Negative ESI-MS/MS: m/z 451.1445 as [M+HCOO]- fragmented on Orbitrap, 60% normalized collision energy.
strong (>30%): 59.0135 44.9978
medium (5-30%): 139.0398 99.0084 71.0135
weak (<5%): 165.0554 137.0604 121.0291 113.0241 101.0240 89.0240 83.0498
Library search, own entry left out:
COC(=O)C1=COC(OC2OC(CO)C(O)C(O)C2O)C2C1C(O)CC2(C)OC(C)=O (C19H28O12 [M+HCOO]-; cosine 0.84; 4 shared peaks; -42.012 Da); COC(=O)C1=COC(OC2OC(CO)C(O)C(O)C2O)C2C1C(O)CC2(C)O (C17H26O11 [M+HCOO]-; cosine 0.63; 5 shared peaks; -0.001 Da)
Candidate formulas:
C13H26Cl2F2N6O2 (+0.2 ppm), C14H24ClFN8OS (-0.8 ppm), C14H32ClN2O5PS (+1.2 ppm), C17H26O11 (-3.0 ppm); 79 CHNOPSFCl formulas within 5 ppm
Based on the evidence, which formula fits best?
C17H26O11
Annotated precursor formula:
C18H27O13-
Do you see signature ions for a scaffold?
59.0135 = acetate or sugar cross-ring ion
Annotated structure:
C1=COC(OC2OC(CO)C(O)C(O)C2O)C2C(C)(OC(C)=O)CC(O)C12O
Assigned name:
8-O-Acetylharpagide
